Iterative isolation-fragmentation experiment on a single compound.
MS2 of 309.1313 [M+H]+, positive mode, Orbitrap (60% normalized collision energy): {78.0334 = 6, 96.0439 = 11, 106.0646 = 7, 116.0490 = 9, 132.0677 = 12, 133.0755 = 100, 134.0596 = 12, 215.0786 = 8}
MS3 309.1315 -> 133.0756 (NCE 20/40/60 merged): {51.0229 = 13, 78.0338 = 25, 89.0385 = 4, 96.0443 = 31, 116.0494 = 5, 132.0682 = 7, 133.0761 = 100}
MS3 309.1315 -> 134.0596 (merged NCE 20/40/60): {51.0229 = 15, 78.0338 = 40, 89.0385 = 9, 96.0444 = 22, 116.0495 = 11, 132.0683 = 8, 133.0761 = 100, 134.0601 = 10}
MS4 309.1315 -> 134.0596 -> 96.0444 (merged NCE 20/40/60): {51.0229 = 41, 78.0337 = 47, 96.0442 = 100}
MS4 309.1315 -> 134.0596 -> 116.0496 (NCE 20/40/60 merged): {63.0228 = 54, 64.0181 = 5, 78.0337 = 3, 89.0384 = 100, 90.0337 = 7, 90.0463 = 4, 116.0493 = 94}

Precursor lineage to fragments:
C15H16F3N4+ -(C7H7F3N2)-> C8H9N2+
- So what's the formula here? C15H15F3N4
- Structure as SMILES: CN(c1ccc(C(F)(F)F)cn1)C1CN(c2ccccn2)C1
